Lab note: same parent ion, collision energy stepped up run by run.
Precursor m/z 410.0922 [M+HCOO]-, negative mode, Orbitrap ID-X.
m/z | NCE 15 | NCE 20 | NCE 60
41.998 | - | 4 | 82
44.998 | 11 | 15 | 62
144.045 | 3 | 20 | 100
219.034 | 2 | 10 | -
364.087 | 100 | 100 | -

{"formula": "C18H15N5O2S", "smiles": "O=C(Cc1csc(-c2ncccn2)n1)NCc1ccc2c(c1)CC(=O)N2"}
